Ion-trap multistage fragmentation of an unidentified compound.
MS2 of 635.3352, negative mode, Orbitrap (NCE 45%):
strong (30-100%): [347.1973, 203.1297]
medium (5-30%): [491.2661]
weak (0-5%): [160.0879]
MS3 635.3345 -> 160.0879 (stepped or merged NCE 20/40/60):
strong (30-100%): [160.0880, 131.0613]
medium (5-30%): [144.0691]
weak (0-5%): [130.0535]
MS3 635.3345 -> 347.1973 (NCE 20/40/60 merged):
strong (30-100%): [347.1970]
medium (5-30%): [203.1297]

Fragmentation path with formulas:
C38H39N10- -(C29H29N7)-> C9H10N3-
C38H39N10- -(C18H16N4)-> C20H23N6-
ADDUCT	[M-H]-
FORMULA	C38H40N10
SMILES	Cc1ccc2nc(CN(CCN(Cc3nc4ccc(C)cc4[nH]3)Cc3nc4ccc(C)cc4[nH]3)Cc3nc4ccc(C)cc4[nH]3)[nH]c2c1
